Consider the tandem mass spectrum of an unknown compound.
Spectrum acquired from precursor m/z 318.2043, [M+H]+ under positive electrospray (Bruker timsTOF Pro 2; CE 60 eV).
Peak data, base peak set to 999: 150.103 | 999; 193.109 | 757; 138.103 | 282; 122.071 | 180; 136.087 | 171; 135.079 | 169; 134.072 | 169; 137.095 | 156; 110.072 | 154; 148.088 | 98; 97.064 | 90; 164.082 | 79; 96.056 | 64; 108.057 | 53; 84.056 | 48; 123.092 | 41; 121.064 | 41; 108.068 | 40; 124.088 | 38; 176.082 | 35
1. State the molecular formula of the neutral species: C15H23N7O
2. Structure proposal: Cn1cnnc1C1CCCN(C(=O)NCCCn2ccnc2)C1
3. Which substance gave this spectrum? N-[3-(1H-imidazol-1-yl)propyl]-3-(4-methyl-4H-1,2,4-triazol-3-yl)piperidine-1-carboxamide
